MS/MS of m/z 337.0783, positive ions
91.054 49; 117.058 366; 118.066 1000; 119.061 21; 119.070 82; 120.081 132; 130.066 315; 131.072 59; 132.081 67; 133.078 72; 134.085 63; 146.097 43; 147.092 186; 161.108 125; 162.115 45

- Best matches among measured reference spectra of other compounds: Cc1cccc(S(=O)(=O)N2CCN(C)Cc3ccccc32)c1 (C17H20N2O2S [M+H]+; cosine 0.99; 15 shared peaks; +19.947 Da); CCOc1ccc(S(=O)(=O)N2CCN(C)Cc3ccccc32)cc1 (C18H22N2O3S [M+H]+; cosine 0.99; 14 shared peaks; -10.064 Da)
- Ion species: [M+H]+
- Suggest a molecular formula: C16H17ClN2O2S
- What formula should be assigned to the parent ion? C16H18ClN2O2S+
- Assign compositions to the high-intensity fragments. 147.092 C9H11N2+, 130.066 C9H8N+, 120.081 C8H10N+, 118.066 C8H8N+, 117.058 C8H7N+
- Any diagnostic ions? 91.054 = benzyl/tropylium
- Give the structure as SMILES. CN1CCN(S(=O)(=O)c2cccc(Cl)c2)c2ccccc2C1
- Instrument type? Bruker timsTOF Pro 2
- CE: 40 eV
- CCS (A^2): 171.0
